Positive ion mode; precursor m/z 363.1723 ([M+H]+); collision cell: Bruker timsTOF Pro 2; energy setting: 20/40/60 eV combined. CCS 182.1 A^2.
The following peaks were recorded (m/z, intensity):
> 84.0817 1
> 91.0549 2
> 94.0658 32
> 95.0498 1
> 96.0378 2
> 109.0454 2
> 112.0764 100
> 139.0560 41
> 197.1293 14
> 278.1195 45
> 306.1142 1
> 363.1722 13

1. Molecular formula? C19H23FN2O4
2. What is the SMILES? COc1ccc(CC(=O)N2C(C(=O)NC3CC3)CC3OCCC32)c(F)c1
